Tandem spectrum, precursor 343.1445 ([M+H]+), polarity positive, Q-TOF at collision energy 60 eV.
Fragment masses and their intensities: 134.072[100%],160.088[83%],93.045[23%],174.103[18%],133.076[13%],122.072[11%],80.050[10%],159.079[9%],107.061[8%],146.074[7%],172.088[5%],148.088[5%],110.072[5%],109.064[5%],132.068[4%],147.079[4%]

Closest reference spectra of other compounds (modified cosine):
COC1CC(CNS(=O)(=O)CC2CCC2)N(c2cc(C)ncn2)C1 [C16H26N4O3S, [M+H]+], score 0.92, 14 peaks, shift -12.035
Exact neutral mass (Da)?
342.1362
Suggest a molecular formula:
C14H22N4O4S
Precursor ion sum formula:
C14H23N4O4S+
Fragmentation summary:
174.103 C10H12N3+, 160.088 C9H10N3+, 134.072 C7H8N3+, 133.076 C8H9N2+, 93.045 C5H5N2+
What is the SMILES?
COC1CC(CNS(=O)(=O)C2COC2)N(c2cc(C)ncn2)C1
